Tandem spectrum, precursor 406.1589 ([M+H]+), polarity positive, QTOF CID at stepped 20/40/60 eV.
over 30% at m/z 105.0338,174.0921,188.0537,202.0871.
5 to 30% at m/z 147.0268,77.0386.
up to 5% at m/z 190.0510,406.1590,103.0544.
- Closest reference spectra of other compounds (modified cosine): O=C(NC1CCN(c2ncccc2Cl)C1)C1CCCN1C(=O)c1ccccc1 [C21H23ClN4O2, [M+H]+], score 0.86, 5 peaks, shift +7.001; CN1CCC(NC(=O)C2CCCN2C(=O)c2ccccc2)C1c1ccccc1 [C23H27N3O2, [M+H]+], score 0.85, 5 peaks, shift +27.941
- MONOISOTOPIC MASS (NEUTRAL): 405.1511
- Provide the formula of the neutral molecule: C23H23N3O2S
- Calculated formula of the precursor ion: C23H24N3O2S+
- Identify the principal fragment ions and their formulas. 188.0537 C11H10NS+, 174.0921 C11H12NO+, 105.0338 C7H5O+
- Identify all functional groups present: amide; benzene ring; pyrrolidine; thiazole
- Identify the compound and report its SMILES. Cc1nc(-c2ccc(CNC(=O)C3CCCN3C(=O)c3ccccc3)cc2)cs1
